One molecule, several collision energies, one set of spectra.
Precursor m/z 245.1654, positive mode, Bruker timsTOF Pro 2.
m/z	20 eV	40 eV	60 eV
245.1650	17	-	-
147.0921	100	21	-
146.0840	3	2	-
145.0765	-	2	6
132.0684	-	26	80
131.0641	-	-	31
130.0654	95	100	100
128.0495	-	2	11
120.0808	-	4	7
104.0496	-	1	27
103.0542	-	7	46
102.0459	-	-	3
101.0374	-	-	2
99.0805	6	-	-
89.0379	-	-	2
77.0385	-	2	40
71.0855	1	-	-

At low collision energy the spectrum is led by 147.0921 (C9H11N2+); at high energy, 130.0654 (C9H8N+) takes over.
Q: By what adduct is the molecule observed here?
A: [M+H]+
Q: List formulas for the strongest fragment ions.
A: 147.0921 C9H11N2+; 132.0684 C8H8N2+; 130.0654 C9H8N+; 128.0495 C9H6N+; 77.0385 C6H5+
Q: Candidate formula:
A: C15H20N2O
Q: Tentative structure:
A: c12ccccc1c(NC(=O)CC(C)(C)C)c(C)[nH]2
